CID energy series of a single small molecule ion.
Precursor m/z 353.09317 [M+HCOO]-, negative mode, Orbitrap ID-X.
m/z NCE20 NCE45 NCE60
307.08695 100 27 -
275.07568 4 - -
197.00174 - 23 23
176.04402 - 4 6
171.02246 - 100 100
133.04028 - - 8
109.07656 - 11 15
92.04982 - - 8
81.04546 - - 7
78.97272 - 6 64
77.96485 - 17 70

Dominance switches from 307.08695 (C13H15N4O3S-) to 171.02246 (C6H7N2O2S-) across the collision energy range.
For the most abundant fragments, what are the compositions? 307.08695 C13H15N4O3S-, 197.00174 C7H5N2O3S-, 171.02246 C6H7N2O2S-, 109.07656 C6H9N2-, 78.97272 HNO2S-, 77.96485 NO2S-. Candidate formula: C13H16N4O3S. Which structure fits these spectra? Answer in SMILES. CCn1ncc(C(=O)Nc2ccc(S(N)(=O)=O)cc2)c1C.
